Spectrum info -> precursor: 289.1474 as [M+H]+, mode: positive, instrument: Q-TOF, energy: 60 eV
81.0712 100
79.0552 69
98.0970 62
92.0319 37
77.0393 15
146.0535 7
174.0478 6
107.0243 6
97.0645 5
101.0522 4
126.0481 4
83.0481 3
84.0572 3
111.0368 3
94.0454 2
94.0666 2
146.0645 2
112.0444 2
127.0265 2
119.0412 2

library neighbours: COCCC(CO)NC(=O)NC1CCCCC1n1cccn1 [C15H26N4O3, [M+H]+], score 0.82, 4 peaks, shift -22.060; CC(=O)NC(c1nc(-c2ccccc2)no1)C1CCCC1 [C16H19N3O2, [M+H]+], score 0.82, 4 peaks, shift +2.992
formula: C12H18F2N4O2
fragments: 146.0535 C5H6F2N3+; 98.0970 C6H12N+; 81.0712 C6H9+
smiles: O=C(Nc1cnn(CC(F)F)c1)NC1CCCCC1O
